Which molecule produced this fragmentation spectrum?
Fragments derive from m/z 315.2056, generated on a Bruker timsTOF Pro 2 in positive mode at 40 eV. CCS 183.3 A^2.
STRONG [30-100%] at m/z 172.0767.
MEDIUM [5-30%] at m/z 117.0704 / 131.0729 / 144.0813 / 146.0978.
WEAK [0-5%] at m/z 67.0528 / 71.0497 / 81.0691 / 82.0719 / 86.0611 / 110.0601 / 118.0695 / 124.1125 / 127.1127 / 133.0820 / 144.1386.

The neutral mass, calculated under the [M+H]+ assumption, is 315.2056 - 1.0073 = 314.1983 Da.
Filtering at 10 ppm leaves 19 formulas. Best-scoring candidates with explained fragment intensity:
C14H27ClN6 -0.8 ppm, 56%
C9H24F2N8O2 -2.2 ppm, 81%
C19H26N2O2 -3.5 ppm, 97%
C10H28FN6O2P -3.9 ppm, 58%
C15H22N8 +5.0 ppm, 93%
The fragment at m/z 127.1127 argues against C15H22N8, since only C19H26N2O2 gives a fit, namely C8H15O+.
Best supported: C19H26N2O2, mass error -3.5 ppm, RDBE 8.
So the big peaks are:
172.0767 C11H10NO+, loss of C8H17NO
146.0978 C10H12N+, loss of C9H15NO2
144.0813 C10H10N+, loss of C9H17NO2
131.0729 C9H9N+, loss of C10H18NO2
127.1127 C8H15O+, loss of C11H12N2O
Portions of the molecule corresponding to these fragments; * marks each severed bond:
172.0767 *C(=O)c1cc2c(C)c(C)ccc2[nH]1
146.0978 *c1cc2c(C)c(C)ccc2[nH]1
144.0813 *c1cc2c(C)c(C)ccc2[nH]1
127.1127 *CCCC1CCCCO1
Result: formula C19H26N2O2, SMILES Cc1ccc2[nH]c(C(=O)NCCCC3CCCCO3)cc2c1C
